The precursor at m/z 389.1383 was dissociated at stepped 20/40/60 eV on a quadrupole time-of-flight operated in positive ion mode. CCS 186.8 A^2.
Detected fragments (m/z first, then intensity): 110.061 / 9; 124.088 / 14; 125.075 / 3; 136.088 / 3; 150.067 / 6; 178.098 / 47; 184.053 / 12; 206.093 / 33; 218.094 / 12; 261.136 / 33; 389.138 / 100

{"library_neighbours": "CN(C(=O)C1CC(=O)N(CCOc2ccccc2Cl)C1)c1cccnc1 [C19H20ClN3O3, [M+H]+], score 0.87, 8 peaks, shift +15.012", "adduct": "[M+H]+", "candidate_formulas": "C19H21ClN4O3 (+2.1 ppm), C19H29ClO2S2 (+3.3 ppm), C17H17FN6O4 (+3.8 ppm), C10H22F2N8O2S2 (+9.0 ppm), C18H26FO4PS (+9.5 ppm); 139 CHNOPSFCl formulas within 10 ppm", "formula": "C19H21ClN4O3", "fragments": "206.093 C10H12N3O2+; 184.053 C9H11ClNO+; 124.088 C6H10N3+; 110.061 C6H8NO+", "smiles": "CCc1ncc(NC(=O)C2CC(=O)N(CCOc3ccccc3Cl)C2)cn1"}
